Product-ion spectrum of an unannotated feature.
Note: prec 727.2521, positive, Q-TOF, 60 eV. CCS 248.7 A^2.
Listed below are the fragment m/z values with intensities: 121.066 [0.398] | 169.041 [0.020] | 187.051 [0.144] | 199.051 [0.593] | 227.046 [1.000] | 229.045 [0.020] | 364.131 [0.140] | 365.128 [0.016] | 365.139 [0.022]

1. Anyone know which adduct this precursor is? [2M+H]+
2. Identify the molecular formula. C20H17N3O4
3. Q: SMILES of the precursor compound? COc1cccc(CNC(=O)Cn2cnc3c(oc4ccccc43)c2=O)c1
